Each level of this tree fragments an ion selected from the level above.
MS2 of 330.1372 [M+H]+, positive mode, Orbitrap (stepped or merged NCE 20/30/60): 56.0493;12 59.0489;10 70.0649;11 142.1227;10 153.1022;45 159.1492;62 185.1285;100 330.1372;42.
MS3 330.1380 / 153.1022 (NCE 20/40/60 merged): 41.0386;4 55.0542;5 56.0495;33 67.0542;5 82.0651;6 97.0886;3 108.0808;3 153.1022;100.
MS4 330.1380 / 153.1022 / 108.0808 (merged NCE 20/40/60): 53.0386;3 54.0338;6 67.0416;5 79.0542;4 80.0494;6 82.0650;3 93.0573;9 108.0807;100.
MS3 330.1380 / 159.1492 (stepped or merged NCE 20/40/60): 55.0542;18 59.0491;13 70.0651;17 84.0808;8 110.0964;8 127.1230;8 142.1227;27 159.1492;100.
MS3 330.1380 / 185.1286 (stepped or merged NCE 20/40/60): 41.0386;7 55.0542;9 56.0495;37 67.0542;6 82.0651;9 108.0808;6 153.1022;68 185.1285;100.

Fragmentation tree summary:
C15H22ClFN3O2+, minus C7H9ClFNO gives C8H13N2O+, minus CH3NO gives C7H10N+
C15H22ClFN3O2+, minus C7H3ClFNO gives C8H19N2O+
C15H22ClFN3O2+, minus C6H5ClFN gives C9H17N2O2+
{"formula": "C15H21ClFN3O2", "smiles": "COCCN1CCC(CNC(=O)Nc2ccc(F)c(Cl)c2)C1"}
